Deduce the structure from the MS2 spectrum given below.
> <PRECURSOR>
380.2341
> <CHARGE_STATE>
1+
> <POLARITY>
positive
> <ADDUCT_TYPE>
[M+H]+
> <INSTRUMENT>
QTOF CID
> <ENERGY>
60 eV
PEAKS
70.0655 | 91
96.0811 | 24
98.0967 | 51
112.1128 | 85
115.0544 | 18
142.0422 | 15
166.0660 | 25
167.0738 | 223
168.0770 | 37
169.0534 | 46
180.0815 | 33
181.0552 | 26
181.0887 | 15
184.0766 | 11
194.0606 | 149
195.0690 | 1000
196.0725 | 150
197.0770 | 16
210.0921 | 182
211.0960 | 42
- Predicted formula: C23H29N3O2
- SMILES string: COc1ccc2ccccc2c1-c1cc(CN2CCC(NC(C)C)CC2)on1
